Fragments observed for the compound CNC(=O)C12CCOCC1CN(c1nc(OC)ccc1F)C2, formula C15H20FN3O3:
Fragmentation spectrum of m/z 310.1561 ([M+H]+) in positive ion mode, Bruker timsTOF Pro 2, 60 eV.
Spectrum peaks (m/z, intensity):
113.028 (40, C5H4FNO+), 123.036 (31, C6H4FN2+), 140.040 (44, C6H5FN2O+), 155.062 (100, C7H8FN2O+), 178.055 (42, C9H7FN2O+), 191.063 (36, C10H8FN2O+), 192.070 (25, C10H9FN2O+), 205.078 (37, C11H10FN2O+)
CCS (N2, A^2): 166.6
